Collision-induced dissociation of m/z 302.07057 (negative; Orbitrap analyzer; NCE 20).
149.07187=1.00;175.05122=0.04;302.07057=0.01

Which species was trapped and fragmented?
[M-H]-
Possible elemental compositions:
C15H14ClN3O2 (+1.3 ppm), C12H15ClFN3O3 (-2.5 ppm), C12H18Cl2F3N (+3.3 ppm), C13H10FN5O3 (+3.6 ppm); 23 CHNOPSFCl formulas within 5 ppm
Assigned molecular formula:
C15H14ClN3O2
What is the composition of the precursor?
C15H13ClN3O2-
SMILES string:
Cc1ccccc1C(=O)NNC(=O)Nc1ccc(Cl)cc1
